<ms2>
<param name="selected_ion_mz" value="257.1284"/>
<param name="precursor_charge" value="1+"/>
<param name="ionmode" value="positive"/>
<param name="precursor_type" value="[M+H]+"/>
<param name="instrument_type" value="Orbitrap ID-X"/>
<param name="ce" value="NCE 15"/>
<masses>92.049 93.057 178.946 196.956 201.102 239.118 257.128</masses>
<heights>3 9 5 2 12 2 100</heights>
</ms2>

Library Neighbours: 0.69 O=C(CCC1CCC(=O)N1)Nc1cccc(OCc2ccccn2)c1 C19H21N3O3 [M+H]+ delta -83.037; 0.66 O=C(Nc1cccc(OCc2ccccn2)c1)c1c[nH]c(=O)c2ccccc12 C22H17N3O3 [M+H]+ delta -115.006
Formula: C15H16N2O2
Smiles: c1ccc(OCc2cccnc2)cc1NC(=O)CC
